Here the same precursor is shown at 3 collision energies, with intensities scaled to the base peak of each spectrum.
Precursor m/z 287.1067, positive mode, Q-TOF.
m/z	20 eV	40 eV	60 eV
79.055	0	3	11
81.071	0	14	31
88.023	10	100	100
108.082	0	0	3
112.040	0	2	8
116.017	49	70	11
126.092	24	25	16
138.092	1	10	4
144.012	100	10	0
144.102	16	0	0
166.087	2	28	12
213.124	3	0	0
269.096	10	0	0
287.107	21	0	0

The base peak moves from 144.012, C5H6NO2S+, at the lowest energy to 88.023, C3H6NS+, at the highest.
What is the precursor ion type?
[M+H]+
Annotate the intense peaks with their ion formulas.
166.087 C9H12NO2+, 144.102 C7H14NO2+, 144.012 C5H6NO2S+, 126.092 C7H12NO+, 116.017 C4H6NOS+, 88.023 C3H6NS+, 81.071 C6H9+, 79.055 C6H7+
Neutral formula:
C12H18N2O4S
Give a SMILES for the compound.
C1SCN(CC(=O)NC2CCC(C(=O)O)CC2)C1=O
Name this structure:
4-[2-(4-oxo-1,3-thiazolidin-3-yl)acetamido]cyclohexane-1-carboxylic acid
